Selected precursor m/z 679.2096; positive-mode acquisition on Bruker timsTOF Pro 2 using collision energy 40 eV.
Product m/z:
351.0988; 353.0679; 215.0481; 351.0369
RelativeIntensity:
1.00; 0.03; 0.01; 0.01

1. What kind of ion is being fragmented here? [2M+Na]+
2. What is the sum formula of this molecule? C14H20N2O5S
3. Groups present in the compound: amide, alcohol, methoxy, sulfonamide, benzene ring, pyrrolidine
4. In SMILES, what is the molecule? CNC(=O)c1ccc(S(=O)(=O)N2CC(OC)CC2CO)cc1
